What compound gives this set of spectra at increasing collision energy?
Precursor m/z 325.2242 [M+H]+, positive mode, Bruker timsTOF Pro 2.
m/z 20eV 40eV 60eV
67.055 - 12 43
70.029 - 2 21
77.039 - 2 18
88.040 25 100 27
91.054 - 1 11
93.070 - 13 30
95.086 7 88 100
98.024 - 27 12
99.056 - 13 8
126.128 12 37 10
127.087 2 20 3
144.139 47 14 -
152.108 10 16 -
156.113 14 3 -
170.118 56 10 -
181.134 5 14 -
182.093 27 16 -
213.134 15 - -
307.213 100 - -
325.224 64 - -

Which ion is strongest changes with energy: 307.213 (C16H27N4O2+) at the low end, 95.086 (C7H11+) at the high end.
Give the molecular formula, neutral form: C16H28N4O3. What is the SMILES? CC(C)c1noc(CCNC(=O)N(C)CC2CCCCC2O)n1. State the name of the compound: 1-[(2-hydroxycyclohexyl)methyl]-1-methyl-3-{2-[3-(propan-2-yl)-1,2,4-oxadiazol-5-yl]ethyl}urea.
